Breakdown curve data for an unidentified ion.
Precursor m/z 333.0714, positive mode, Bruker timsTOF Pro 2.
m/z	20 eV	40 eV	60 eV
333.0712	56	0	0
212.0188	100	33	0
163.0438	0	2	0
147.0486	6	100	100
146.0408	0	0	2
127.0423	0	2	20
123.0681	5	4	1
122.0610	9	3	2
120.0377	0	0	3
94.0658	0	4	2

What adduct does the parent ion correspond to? [M+H]+
Main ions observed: 212.0188 C9H7FNO2S+
Identify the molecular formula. C16H13FN2O3S
Structure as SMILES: S(=O)(=O)(Nc1c(C)cccc1O)c1ccc(F)c2ncccc12
